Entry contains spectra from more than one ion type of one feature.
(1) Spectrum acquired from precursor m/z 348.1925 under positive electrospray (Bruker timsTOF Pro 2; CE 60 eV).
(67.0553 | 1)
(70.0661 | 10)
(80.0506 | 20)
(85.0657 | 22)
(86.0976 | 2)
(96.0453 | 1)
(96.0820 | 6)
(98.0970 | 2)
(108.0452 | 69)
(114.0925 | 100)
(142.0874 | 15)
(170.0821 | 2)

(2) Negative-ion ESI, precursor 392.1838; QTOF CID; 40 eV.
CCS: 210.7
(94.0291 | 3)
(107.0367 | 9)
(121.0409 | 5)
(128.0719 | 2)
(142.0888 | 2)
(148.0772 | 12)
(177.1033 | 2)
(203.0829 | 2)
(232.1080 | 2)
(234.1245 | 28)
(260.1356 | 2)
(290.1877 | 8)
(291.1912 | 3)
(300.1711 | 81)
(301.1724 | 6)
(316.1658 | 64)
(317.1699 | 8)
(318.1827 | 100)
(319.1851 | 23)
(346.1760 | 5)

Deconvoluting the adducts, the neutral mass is 347.1852 from 348.1925 as [M+H]+; 347.1856 from 392.1838 as [M+HCOO]-.
Chemical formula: C18H25N3O4. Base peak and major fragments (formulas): from the [M+H]+ precursor, 142.0874 C7H12NO2+, 114.0925 C6H12NO+, 108.0452 C6H6NO+, 85.0657 C5H9O+, 80.0506 C5H6N+. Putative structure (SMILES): O=C(CN1CCCCC(O)C1=O)NCc1ccc(OCC2CC2)nc1.
